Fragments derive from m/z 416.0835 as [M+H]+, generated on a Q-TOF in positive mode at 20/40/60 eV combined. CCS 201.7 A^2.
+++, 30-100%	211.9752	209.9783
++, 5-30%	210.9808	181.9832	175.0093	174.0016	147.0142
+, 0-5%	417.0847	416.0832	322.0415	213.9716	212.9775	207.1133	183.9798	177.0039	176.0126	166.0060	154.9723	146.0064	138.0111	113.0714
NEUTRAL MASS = 415.0757
FRAGMENTS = 209.9783 C9H5ClNOS+, 181.9832 C8H5ClNS+, 174.0016 C9H4NOS+, 147.0142 C8H5NS+, 146.0064 C8H4NS+
FORMULA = C20H18ClN3O3S
RDBE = 13
SMILES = O=C(Oc1ccccc1)N1CCN(C(=O)c2c[nH]cc2-c2ccc(Cl)s2)CC1
